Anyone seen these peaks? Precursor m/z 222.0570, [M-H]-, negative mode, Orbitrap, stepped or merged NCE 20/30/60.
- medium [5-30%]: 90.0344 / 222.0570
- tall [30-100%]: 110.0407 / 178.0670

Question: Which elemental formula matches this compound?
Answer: C11H10FNO3
Question: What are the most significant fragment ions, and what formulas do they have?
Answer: 178.0670 C10H9FNO-; 110.0407 C6H5FN-; 90.0344 C6H4N-
Question: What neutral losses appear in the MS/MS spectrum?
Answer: CO2 (carbon dioxide) to 178.0670
Question: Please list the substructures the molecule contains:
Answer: carboxylic acid, amide, benzene ring, aryl fluoride
Question: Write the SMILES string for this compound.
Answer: O=C(O)C1(C(=O)Nc2cccc(F)c2)CC1
